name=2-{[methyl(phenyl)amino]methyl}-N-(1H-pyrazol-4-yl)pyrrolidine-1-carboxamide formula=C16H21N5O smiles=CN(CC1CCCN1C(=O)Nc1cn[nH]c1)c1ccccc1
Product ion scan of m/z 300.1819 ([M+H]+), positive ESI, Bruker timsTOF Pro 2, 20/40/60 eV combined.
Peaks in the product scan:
Weak [up to 5%]: 217.134, 110.035, 82.040. Medium [5 to 30%]: 300.182, 120.081. Strong [over 30%]: 193.108, 191.155, 84.081.
Collision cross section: 175.6
